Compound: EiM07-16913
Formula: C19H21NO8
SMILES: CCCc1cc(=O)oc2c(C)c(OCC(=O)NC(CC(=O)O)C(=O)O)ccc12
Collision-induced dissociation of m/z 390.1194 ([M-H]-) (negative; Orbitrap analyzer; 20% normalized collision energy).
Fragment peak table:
115.0027 343 C4H3O4-
132.0292 74 C4H6NO4-
172.0237 251 C6H6NO5-
217.0854 999 C13H13O3-
274.1067 162 C15H16NO4-
275.0905 115
346.1274 104 C18H20NO6-
390.1173 423 C19H20NO8-
